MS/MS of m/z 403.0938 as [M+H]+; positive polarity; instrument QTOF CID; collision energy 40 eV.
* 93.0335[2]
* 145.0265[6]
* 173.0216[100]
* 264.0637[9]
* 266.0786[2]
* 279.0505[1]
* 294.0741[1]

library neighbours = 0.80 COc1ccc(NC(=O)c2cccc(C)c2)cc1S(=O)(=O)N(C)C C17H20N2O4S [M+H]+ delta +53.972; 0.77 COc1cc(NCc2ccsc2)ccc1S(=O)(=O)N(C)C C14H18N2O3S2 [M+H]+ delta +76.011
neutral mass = 402.0861
formula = C17H17F3N2O4S
fragments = 264.0637 C14H9F3NO+, 173.0216 C8H4F3O+, 145.0265 C7H4F3+
smiles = COc1ccc(NC(=O)c2ccc(C(F)(F)F)cc2)cc1S(=O)(=O)N(C)C
